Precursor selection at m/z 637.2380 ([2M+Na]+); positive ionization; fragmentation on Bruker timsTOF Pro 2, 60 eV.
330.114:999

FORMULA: C16H21NO3S
FRAGMENTS: 330.114 C16H21NNaO3S+
